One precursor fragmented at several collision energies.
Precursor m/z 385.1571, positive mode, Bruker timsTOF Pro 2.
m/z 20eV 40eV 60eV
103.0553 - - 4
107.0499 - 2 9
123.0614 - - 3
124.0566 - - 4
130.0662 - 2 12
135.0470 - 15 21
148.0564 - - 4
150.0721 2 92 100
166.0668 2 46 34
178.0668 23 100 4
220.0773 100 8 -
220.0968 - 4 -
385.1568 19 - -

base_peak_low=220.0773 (C12H11FNO2+); base_peak_high=150.0721 (C9H9FN+)
adduct	[M+H]+
fragments	220.0773 C12H11FNO2+; 178.0668 C10H9FNO+; 166.0668 C9H9FNO+; 150.0721 C9H9FN+
formula	C21H21FN2O4
smiles	c1cc(CN(C)C(=O)CCN2C(=O)CCc3cc(F)ccc32)ccc1C(=O)O
